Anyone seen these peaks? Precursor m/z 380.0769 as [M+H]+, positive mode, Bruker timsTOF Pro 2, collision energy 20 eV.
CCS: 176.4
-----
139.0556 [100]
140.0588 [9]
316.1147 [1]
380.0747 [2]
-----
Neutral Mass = 379.0690
Candidate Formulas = C16H10ClN9O (-0.2 ppm), C18H15F2NO4S (+1.7 ppm), C14H14F4N3O3P (-3.3 ppm), C11H20Cl2FN3O6 (-4.5 ppm), C19H16F3NS2 (+5.3 ppm); 148 CHNOPSFCl formulas within 10 ppm
Formula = C18H15F2NO4S
Smiles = n1c(CS(=O)(=O)Cc2ccc(OC)c(F)c2)coc1-c1ccc(F)cc1
